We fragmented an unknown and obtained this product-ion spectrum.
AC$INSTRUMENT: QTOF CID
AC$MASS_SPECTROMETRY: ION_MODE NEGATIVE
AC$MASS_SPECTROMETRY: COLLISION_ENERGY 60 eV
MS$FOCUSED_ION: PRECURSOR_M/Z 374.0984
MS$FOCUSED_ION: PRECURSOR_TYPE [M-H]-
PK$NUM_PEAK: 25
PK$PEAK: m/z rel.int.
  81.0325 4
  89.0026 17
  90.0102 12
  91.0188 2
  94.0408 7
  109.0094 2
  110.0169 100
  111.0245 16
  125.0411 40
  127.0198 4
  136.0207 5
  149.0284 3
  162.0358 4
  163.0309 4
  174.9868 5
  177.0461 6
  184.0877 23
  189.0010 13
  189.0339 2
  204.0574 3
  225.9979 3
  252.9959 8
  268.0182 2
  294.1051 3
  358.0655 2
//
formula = C18H18FN3O3S
smiles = O=S(=O)(Nc1ccnn1Cc1ccc(C)cc1)c1ccc(F)c(OC)c1
